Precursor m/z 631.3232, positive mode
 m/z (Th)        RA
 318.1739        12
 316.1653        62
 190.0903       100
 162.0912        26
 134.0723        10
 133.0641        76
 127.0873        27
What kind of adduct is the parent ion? [2M+H]+. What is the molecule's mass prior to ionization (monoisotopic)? 315.1583. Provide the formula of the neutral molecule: C17H21N3O3. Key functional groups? amide, benzene ring. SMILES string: Cc1cc(C)cc(C(=O)NCC(=O)N(C)c2c(C)noc2C)c1. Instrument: Bruker timsTOF Pro 2. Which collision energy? 40 eV.
